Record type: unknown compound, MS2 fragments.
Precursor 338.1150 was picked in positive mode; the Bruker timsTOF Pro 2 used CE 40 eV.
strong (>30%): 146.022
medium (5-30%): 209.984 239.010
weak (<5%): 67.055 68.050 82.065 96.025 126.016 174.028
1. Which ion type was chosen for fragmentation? [M+H]+
2. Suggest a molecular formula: C13H18F3N3O2S
3. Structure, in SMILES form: CN(C)C(CNS(=O)(=O)c1ccc(C(F)(F)F)nc1)C1CC1
